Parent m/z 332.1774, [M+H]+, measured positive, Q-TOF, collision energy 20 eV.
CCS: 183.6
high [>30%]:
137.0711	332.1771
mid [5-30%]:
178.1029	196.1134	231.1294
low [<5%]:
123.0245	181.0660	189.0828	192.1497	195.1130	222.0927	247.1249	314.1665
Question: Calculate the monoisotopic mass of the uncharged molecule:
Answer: 331.1696
Question: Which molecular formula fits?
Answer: C18H22FN3O2
Question: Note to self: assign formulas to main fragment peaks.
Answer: 314.1665 C18H21FN3O+; 196.1134 C11H15FNO+; 178.1029 C11H13FN+; 137.0711 C7H9N2O+
Question: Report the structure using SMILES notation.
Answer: CC1CN(C(=O)c2cn[nH]c2C(C)C)CC(c2ccc(F)cc2)O1
